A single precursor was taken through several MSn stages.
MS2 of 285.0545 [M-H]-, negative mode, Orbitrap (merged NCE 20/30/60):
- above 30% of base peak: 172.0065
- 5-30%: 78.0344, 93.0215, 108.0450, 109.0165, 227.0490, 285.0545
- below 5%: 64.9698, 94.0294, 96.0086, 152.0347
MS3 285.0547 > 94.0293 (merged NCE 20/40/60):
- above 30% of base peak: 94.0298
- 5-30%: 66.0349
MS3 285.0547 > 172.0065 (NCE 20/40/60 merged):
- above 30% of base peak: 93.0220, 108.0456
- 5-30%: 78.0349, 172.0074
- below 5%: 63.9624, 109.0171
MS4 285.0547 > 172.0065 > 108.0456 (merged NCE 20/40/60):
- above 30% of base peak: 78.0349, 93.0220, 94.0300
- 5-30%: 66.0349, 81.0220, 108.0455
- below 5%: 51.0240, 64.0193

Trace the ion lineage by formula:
C11H13N2O5S- -(C6H9NO4S)-> C5H4NO-
C11H13N2O5S- -(C5H7NO2)-> C6H6NO3S- -(O2S)-> C6H6NO-
formula	C11H14N2O5S
smiles	C=CCN(CC(=O)O)S(=O)(=O)c1cncc(OC)c1
